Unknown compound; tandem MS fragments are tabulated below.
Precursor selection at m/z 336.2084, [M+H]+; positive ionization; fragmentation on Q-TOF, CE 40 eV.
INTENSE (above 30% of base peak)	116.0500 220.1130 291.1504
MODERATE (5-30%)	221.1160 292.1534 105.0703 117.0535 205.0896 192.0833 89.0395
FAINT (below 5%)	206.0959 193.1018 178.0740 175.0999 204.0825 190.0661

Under [M+H]+, neutral M equals 336.2084 - 1.0073 = 335.2011 Da.
Q: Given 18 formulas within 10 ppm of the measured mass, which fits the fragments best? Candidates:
C21H25N3O +4.1 ppm, 84%
C11H23F2N9O +5.3 ppm, 48%
C13H29N5O3S +6.0 ppm, 49%
C14H22FN9 +8.7 ppm, 67%
Given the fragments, C21H25N3O is the most plausible formula (+4.1 ppm; RDBE 11).
Annotated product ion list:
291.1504 C19H19N2O+, loss of dimethylamine or ethylamine (C2H7N)
220.1130 C16H14N+, loss of C5H12N2O
116.0500 C8H6N+, loss of C13H20N2O
105.0703 C8H9+, loss of C13H17N3O
89.0395 C7H5+, loss of C14H21N3O
Note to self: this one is Cc1cccc(CC(=O)N(CCN(C)C)Cc2cccc(C#N)c2)c1, C21H25N3O.
